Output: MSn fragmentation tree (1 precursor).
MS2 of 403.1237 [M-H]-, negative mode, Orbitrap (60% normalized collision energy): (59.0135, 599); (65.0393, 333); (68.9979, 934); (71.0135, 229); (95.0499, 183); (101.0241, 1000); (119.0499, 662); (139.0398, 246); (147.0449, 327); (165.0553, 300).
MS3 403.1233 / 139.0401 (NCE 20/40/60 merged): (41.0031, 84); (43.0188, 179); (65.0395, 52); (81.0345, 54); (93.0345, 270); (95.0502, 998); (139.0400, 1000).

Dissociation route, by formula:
C17H23O11-, minus C10H16O8 gives C7H7O3-
- Which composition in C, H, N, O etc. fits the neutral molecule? C17H24O11
- Molecular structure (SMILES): COC(=O)C1=COC(OC2OC(CO)C(O)C(O)C2O)C2C(C(=O)O)CCC12
- What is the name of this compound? 11-Methylforsythide
- Reported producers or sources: Forsythia europaea
